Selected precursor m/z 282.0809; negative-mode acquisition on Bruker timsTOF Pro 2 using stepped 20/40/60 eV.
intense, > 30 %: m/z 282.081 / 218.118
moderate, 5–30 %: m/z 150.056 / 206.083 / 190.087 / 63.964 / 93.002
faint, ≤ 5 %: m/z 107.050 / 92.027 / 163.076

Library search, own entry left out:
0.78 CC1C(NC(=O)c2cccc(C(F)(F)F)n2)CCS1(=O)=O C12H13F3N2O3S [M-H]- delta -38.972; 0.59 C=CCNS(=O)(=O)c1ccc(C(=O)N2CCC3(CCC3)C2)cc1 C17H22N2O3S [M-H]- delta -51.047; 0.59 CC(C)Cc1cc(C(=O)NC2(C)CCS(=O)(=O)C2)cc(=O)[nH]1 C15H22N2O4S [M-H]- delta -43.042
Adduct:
[M-H]-
Best-fit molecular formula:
C13H17NO4S
Which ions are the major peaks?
218.118 C13H16NO2-, 190.087 C11H12NO2-, 150.056 C8H8NO2-, 107.050 C7H7O-, 93.002 C2H5O2S-, 92.027 C6H4O-, 63.964 O2S-
Can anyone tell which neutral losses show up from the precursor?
O2S (sulfur dioxide) to 218.118
Structure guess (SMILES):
COc1cccc(C(=O)NC2CCS(=O)(=O)C2C)c1
